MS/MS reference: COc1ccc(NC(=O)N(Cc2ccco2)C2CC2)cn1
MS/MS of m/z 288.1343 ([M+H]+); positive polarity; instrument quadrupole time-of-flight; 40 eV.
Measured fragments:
81.0336 34 C5H5O+
108.0321 46 C5H4N2O+
119.0244 135 C6H3N2O+
136.0272 351 C6H4N2O2+
151.0508 999 C7H7N2O2+
